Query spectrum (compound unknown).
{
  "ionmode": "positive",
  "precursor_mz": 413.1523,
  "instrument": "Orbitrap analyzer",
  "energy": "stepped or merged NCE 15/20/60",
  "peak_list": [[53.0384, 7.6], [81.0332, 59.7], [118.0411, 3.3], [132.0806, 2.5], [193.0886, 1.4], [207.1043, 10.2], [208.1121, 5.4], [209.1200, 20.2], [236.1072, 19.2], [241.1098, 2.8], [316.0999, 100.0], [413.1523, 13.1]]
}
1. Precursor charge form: [M+H]+
2. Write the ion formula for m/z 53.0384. C4H5+
3. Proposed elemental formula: C22H24N2O4S
4. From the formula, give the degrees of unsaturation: 12
5. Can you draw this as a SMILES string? O=C(NCc1ccco1)c1ccc(CN(c2ccc(C)c(C)c2)S(C)(=O)=O)cc1
